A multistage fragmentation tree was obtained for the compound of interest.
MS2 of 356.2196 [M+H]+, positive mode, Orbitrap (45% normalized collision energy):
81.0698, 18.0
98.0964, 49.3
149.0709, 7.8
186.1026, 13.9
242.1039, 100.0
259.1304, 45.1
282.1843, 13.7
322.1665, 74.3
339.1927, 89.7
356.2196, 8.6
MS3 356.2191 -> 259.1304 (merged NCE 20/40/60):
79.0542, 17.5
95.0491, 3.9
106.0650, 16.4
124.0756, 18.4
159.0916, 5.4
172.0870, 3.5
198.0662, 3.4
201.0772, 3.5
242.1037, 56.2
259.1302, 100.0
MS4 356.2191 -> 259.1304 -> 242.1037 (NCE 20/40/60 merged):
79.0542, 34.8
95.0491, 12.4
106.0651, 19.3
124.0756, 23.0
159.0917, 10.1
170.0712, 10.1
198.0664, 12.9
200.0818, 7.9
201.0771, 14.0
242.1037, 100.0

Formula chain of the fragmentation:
C18H26N7O+ -(C6H11N)-> C12H15N6O+ -(H3N)-> C12H12N5O+
Formula:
C18H25N7O
Superclass/class:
Carboxylic acids and derivatives / Carboxylic acid derivatives
Structure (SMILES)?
Cc1ccc(Nc2cc(NC3CCCCC3N)nnc2C(N)=O)nc1C
